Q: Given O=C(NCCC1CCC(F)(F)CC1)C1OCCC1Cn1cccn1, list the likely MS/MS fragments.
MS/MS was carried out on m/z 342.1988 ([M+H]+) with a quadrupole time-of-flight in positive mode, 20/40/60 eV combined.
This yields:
342.199	43	C17H26F2N3O2+
274.162	100	C14H22F2NO2+
254.156	23	C14H21FNO2+
179.082	12	C9H11N2O2+
151.087	9
128.071	11	C6H10NO2+
107.086	4	C8H11+
85.046	3	C5H6F+
83.050	15	C5H7O+
79.055	4
